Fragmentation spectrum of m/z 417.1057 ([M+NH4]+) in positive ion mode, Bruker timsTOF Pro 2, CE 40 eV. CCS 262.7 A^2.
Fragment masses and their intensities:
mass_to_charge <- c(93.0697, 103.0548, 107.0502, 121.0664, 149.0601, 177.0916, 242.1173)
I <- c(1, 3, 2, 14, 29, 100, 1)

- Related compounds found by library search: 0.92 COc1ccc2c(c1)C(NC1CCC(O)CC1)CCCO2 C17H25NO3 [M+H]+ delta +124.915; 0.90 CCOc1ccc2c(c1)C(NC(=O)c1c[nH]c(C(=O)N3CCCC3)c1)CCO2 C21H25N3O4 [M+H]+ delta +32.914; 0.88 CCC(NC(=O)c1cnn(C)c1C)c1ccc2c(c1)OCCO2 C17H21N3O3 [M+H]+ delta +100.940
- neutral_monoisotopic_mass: 399.0707
- Which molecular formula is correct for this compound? C18H19ClFNO4S
- Any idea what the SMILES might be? C1(NS(=O)(=O)Cc2ccc(Cl)c(F)c2)CCOc2ccc(OCC)cc21
- What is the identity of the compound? 1-(4-chloro-3-fluorophenyl)-N-(6-ethoxy-3,4-dihydro-2H-1-benzopyran-4-yl)methanesulfonamide
